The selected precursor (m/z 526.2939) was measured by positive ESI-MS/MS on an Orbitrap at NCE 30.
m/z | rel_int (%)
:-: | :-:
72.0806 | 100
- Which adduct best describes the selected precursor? [M+H]+
- Formulas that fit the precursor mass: C30H35N7O2 (+2.7 ppm), C23H44ClF4NO5 (+4.2 ppm), C22H42F2N5O5P (-4.8 ppm); 90 CHNOPSFCl formulas within 5 ppm
- Formula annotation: C30H35N7O2
- Annotate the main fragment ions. 72.0806 C4H10N+
- Please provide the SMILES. C=CC(=O)Nc1cc(Nc2nccc(-c3cn(C4CC4)c4ccccc34)n2)c(OC)cc1N(C)CCN(C)C
- What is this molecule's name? Almonertinib
